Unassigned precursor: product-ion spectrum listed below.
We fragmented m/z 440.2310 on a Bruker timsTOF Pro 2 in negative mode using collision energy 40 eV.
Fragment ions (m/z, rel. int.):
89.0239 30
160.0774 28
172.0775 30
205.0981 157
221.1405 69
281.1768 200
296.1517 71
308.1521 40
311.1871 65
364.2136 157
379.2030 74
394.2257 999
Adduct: [M+HCOO]-
Neutral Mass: 395.2321
Fragments: 394.2257 C22H28N5O2-, 364.2136 C21H26N5O-, 296.1517 C16H18N5O-, 281.1768 C17H21N4-, 221.1405 C11H17N4O-
Formula: C22H29N5O2
Smiles: CN(Cc1ccc(C(=O)NC2CC2)cc1)c1cc(N2CCCC(CO)C2)ncn1
